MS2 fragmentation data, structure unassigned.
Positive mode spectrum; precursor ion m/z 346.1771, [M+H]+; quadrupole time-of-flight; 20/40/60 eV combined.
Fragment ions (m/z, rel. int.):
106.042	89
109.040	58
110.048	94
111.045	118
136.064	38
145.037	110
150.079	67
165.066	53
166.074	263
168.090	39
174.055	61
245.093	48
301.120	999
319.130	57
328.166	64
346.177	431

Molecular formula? C18H23N3O4. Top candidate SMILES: Cc1ccc(C(=O)N(C)C)cc1OCc1nnc(C2CCCOC2)o1.
